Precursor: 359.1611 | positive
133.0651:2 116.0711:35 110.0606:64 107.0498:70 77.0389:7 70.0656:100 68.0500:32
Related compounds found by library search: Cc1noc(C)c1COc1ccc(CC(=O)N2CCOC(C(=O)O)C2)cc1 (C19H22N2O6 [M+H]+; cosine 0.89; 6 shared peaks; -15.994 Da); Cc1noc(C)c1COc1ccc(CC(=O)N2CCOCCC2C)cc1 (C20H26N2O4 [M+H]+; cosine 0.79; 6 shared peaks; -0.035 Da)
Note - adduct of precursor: [M+H]+
Empirical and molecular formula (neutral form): C19H22N2O5
Anything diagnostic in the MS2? 107.0498 = hydroxybenzyl, 77.0389 = phenyl, 70.0656 = pyrrolinium (proline/pyrrolidine immonium)
Annotation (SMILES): Cc1noc(C)c1COc1ccc(CC(=O)N2CCCC2C(=O)O)cc1
Instrument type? Bruker timsTOF Pro 2
Energy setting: 60 eV
Collision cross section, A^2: 170.7
